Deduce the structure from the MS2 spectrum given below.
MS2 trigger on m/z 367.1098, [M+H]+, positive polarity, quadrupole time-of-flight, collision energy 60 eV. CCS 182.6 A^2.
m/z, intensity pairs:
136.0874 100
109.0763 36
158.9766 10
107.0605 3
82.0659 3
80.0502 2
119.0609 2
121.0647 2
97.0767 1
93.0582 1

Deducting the [M+H]+ adduct from the precursor gives 367.1098 - 1.0073 = 366.1025 Da.
With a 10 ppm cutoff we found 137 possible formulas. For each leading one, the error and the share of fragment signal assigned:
C15H18F4N2O2S 0.0 ppm, 100%
C11H18N4O10 +0.6 ppm, 100%
C12H22N4O5S2 -1.7 ppm, 100%
C17H20Cl2N4O +3.0 ppm, 100%
Equal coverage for C17H20Cl2N4O and C11H18N4O10 in the MS/MS; the formula we report is C17H20Cl2N4O (+3.0 ppm, RDBE 9).
Proposed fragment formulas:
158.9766 C7H5Cl2+, loss of C10H16N4O
136.0874 C7H10N3+, loss of C10H11Cl2NO
109.0763 C6H9N2+, loss of C11H12Cl2N2O
Cleaved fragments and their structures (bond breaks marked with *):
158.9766 *Cc1c(Cl)cccc1Cl
136.0874 *C1NCCc2c1cnn2C
109.0763 *CCc1c(*)cnn1C
Formula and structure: C17H20Cl2N4O; Cn1ncc2c1CCNC2C(=O)NCCCc1c(Cl)cccc1Cl
